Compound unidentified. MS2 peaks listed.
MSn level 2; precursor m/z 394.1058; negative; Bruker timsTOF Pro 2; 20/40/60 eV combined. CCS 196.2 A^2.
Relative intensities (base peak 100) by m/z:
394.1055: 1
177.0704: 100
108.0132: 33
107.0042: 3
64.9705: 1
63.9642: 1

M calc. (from [M-H]-): 394.1058 + 1.0073 = 395.1131 Da
The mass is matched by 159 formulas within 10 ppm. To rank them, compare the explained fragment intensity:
C11H26ClN3O8S +0.4 ppm, 100%
C15H20F3N3O4S +1.0 ppm, 100%
C13H17N9O4S +1.7 ppm, 100%
C18H22FN3O2S2 -1.7 ppm, 100%
The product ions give C15H20F3N3O4S and C13H17N9O4S the same support; formula: C15H20F3N3O4S (+1.0 ppm, RDBE 6).
Product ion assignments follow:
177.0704 C6H13N2O2S-, loss of C9H6F3NO2
108.0132 C2H6NO2S-, loss of C13H13F3N2O2
Matched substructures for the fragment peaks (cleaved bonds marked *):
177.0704 *N1CCC(S(=O)(=O)NCC)C1
108.0132 *S(=O)(=O)NCC
Best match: N-{[4-(difluoromethoxy)-3-fluorophenyl]methyl}-3-(ethylsulfamoyl)pyrrolidine-1-carboxamide (C15H20F3N3O4S), SMILES CCNS(=O)(=O)C1CCN(C(=O)NCc2ccc(OC(F)F)c(F)c2)C1
